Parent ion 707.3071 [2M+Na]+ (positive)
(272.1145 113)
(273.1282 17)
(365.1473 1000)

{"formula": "C19H22N2O4", "precursor_ion": "C38H44N4NaO8+", "instrument": "Bruker timsTOF Pro 2", "collision_energy": "40 eV", "ccs": "253.6"}
